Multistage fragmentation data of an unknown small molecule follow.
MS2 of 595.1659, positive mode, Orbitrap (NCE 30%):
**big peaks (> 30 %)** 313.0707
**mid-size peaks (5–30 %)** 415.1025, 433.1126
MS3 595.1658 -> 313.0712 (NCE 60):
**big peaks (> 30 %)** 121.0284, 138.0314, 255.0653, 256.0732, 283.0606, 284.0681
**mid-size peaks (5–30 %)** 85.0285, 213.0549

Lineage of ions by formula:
C27H31O15+ -(C10H18O9)-> C17H13O6+
Q: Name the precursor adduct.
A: [M+H]+
Q: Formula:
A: C27H30O15
Q: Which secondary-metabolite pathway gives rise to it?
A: Shikimates and Phenylpropanoids / Flavonoids / Flavones
Q: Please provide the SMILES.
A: O=c1cc(-c2ccc(O)cc2)oc2c(C3OC(CO)C(O)C(O)C3OC3OC(CO)C(O)C(O)C3O)c(O)cc(O)c12
